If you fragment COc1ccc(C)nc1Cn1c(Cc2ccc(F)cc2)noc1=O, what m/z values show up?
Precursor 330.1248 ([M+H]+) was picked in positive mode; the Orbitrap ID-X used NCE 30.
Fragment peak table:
# over 30%
124.0757; 136.0757
# 5 to 30%
106.0651; 109.0448; 151.0867; 330.1250
# up to 5%
154.0863
